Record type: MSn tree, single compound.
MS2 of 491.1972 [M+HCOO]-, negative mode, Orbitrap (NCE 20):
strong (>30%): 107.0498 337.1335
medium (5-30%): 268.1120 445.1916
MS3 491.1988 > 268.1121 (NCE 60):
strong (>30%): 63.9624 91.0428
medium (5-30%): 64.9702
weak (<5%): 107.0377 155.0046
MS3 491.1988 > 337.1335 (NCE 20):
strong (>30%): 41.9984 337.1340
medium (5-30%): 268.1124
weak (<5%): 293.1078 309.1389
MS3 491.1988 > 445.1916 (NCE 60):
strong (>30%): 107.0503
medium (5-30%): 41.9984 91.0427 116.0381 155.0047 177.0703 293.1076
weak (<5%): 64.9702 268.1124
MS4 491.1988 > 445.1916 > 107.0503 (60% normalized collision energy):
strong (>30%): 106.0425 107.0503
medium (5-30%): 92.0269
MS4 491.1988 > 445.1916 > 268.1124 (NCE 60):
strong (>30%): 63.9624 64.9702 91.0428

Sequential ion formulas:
C23H31N4O6S- -(C11H13NO4)-> C12H18N3O2S-
C23H31N4O6S- -(C8H10O3)-> C15H21N4O3S-
C23H31N4O6S- -(CH2O2)-> C22H29N4O4S- -(C15H22N4O3S)-> C7H7O-
C23H31N4O6S- -(CH2O2)-> C22H29N4O4S- -(C10H11NO2)-> C12H18N3O2S-
So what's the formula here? C22H30N4O4S. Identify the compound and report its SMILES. O=S(=O)(c1cccc(NC(=O)NCCOc2ccccc2C)c1)N1CCCN(C)CC1.
